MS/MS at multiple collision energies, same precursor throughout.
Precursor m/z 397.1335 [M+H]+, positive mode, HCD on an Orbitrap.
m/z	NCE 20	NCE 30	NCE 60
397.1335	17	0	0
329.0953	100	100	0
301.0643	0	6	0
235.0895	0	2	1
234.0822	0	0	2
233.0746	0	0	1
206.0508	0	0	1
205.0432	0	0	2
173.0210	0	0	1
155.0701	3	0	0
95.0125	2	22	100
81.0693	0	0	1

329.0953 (C17H17N2O3S+) rules the low-energy spectrum, and 95.0125 (C5H3O2+) rules the high-energy one.
Determine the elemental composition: C20H20N4O3S
Structure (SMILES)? CCOc1ccc2nc(N(CCCn3ccnc3)C(=O)c3ccco3)sc2c1
